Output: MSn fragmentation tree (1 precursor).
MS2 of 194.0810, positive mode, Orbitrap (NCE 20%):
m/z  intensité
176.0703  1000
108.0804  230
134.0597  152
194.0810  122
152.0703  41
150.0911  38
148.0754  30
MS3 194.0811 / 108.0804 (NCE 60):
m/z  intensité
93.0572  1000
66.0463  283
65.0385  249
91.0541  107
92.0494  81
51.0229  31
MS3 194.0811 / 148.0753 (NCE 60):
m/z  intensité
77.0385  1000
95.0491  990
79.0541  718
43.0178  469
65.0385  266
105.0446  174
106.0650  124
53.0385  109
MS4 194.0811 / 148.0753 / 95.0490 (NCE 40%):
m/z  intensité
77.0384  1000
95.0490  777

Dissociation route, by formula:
C10H12NO3+, minus C3H2O3 gives C7H10N+
C10H12NO3+, minus CH2O2 gives C9H10NO+, minus C3H3N gives C6H7O+
- What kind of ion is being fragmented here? [M+H]+
- Anyone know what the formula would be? C10H11NO3
- Enter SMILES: c1ccc(C(=O)O)c(C)c1NC(C)=O
- Known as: 3-ACETAMIDO-2-METHYLBENZOIC ACID
